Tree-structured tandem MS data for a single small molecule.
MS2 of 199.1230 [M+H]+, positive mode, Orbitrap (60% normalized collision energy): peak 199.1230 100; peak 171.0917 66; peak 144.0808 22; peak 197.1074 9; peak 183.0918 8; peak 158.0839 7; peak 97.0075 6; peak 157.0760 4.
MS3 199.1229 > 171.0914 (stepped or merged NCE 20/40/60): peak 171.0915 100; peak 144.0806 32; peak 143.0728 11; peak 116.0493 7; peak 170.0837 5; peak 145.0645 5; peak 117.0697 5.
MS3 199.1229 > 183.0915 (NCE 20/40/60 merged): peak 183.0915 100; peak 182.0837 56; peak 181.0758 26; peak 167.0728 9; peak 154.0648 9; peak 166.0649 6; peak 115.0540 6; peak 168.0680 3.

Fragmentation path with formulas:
C13H15N2+ -(C2H4)-> C11H11N2+
C13H15N2+ -(CH4)-> C12H11N2+
FORMULA	C13H14N2
SMILES	Nc1c2c(nc3ccccc13)CCCC2
NAME	Tacrine
